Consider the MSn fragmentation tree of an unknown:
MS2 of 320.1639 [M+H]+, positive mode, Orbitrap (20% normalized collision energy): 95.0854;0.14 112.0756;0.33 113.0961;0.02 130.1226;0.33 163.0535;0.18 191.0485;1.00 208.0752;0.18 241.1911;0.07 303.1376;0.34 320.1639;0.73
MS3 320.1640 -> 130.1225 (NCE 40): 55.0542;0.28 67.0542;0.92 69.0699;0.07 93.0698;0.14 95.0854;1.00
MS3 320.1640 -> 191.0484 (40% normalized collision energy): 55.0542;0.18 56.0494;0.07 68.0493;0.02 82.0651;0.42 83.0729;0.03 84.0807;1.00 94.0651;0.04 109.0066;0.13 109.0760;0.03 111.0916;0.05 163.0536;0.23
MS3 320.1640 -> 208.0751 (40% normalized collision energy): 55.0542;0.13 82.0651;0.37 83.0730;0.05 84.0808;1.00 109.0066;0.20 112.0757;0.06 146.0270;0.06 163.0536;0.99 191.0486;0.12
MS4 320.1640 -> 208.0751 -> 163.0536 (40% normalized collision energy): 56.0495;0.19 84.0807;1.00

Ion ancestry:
C13H26N3O4S+ -(C6H10N2O3S)-> C7H16NO+
C13H26N3O4S+ -(C7H15NO)-> C6H11N2O3S+
C13H26N3O4S+ -(C7H12O)-> C6H14N3O3S+ -(CH3NO)-> C5H11N2O2S+
1. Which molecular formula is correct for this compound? C13H25N3O4S
2. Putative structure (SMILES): NS(=O)(=O)N1CCC(C(=O)NC2CCC(CO)CC2)CC1
